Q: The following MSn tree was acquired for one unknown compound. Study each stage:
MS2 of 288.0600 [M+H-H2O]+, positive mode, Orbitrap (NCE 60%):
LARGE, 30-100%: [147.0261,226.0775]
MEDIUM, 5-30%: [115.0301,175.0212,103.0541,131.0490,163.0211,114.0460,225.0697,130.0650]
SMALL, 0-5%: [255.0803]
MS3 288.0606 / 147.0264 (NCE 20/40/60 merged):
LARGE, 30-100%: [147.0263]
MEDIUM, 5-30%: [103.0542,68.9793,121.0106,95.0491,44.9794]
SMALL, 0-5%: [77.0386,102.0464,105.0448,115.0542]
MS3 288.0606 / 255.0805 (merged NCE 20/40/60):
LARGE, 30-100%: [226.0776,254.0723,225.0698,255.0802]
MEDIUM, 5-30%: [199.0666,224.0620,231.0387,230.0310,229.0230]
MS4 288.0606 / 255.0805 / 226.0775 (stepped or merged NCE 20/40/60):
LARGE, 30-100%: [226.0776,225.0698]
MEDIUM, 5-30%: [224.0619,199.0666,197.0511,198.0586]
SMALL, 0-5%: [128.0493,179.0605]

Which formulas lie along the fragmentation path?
C14H11FN3OS+, minus C5H4FN3O gives C9H7S+
C14H11FN3OS+, minus HS gives C14H10FN3O+, minus CHO gives C13H9FN3+
Question: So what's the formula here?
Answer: C14H12FN3O2S
Question: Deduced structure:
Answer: OC(CNc1ncc(F)cn1)c1ccc(-c2ccco2)s1
